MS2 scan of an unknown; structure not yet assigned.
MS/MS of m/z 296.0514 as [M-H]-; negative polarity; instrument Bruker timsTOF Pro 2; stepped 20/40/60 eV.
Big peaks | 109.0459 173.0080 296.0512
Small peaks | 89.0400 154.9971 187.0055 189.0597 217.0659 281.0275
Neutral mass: 297.0583
What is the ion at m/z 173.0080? C7H6FO2S-
Annotated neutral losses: CH3 (a methyl radical) to 281.0275
Molecular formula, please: C12H12FN3O3S
rdbe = 8
Substructures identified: methoxy; aniline nitrogen; sulfonamide; benzene ring; aryl fluoride
What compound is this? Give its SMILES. COc1ccc(NS(=O)(=O)c2ccc(F)cc2C)nn1
Best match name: 4-fluoro-N-(6-methoxypyridazin-3-yl)-2-methylbenzene-1-sulfonamide
